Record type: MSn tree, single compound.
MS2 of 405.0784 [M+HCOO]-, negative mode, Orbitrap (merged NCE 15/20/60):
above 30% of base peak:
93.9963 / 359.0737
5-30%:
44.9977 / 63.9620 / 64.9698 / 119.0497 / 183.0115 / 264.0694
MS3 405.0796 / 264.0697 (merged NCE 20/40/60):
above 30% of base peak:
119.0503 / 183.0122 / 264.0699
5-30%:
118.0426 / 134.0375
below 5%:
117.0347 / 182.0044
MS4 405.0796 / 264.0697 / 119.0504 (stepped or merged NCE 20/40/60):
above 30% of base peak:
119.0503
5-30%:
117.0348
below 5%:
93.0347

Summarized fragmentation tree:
C15H21N2O7S2-, minus C2H7NO4S gives C13H14NO3S-, minus C5H7NO2S gives C8H7O-
formula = C14H20N2O5S2
smiles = CNS(=O)(=O)C1CCN(S(=O)(=O)c2cccc3c2OCC3)CC1
